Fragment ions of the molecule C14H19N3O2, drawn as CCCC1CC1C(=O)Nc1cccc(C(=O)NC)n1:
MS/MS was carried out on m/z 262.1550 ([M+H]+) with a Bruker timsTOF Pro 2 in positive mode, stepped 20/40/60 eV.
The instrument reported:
66.0346 = 2%; 83.0862 = 2%; 93.0454 = 51%; 111.0810 = 4%; 121.0402 = 14%; 134.0718 = 21%; 152.0823 = 100%; 244.1450 = 12%; 262.1555 = 33%
Collision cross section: 167.6
